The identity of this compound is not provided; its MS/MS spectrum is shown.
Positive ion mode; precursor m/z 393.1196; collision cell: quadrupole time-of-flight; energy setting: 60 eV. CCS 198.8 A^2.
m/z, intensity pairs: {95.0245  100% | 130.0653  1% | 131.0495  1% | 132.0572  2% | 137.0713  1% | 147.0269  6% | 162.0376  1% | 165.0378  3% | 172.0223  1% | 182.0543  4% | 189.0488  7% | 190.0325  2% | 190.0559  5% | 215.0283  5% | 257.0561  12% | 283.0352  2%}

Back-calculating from [M+H]+, 393.1196 - 1.0073 yields a neutral mass of 392.1123 Da.
Formula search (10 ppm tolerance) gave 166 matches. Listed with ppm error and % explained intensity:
C12H18ClFN8O4 -0.1 ppm, 100%
C11H18F2N10S2 -0.5 ppm, 100%
C13H16N10O3S -1.1 ppm, 100%
C18H18F2N4O2S +1.2 ppm, 100%
While C18H18F2N4O2S and C11H18F2N10S2 explain an equal share of the peaks, the assignment goes to C18H18F2N4O2S (+1.2 ppm, RDBE 11).
Main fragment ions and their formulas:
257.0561 C11H11F2N2OS+, loss of C7H8N2O
190.0559 C10H10N2S+, loss of C8H9F2N2O2
95.0245 C4H3N2O+, loss of C14H16F2N2OS
Record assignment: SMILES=Cc1sc(NC(=O)c2ccnn2C(C)C)nc1-c1ccc(OC(F)F)cc1; formula=C18H18F2N4O2S
